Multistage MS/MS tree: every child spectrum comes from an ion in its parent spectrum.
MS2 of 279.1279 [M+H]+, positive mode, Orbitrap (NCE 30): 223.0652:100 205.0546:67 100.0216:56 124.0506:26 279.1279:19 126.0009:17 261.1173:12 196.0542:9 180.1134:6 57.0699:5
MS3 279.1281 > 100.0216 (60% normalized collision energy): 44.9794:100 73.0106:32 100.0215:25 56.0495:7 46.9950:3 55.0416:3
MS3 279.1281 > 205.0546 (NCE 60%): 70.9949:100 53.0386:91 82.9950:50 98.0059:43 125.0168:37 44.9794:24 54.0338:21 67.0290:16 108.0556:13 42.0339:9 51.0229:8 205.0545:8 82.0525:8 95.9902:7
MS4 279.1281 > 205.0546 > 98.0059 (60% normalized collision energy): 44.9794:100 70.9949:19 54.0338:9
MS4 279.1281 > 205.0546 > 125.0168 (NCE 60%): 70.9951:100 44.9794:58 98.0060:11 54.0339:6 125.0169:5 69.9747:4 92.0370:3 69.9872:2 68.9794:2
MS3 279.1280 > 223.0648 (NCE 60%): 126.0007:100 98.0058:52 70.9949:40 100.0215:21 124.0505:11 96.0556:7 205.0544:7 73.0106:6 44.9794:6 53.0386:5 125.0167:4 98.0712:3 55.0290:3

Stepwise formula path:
C13H19N4OS+ -(C9H13N3O)-> C4H6NS+
C13H19N4OS+ -(C4H10O)-> C9H9N4S+ -(C5H5N3)-> C4H4NS+
C13H19N4OS+ -(C4H10O)-> C9H9N4S+ -(C4H4N2)-> C5H5N2S+
C13H19N4OS+ -(C4H8)-> C9H11N4OS+
FORMULA	C13H18N4OS
SMILES	CCC(C)n1nc(NC(=O)c2scnc2C)cc1C
